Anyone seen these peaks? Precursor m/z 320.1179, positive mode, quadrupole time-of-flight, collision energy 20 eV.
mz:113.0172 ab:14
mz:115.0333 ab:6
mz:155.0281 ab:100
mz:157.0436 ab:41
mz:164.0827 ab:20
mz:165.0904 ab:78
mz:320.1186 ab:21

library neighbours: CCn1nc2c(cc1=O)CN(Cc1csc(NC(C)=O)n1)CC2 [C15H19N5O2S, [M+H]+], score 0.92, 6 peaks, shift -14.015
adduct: [M+H]+
formula: C14H17N5O2S
name: N-[4-({2-methyl-3-oxo-2H,3H,5H,6H,7H,8H-pyrido[4,3-c]pyridazin-6-yl}methyl)-1,3-thiazol-2-yl]acetamide
smiles: CC(=O)Nc1nc(CN2CCc3nn(C)c(=O)cc3C2)cs1
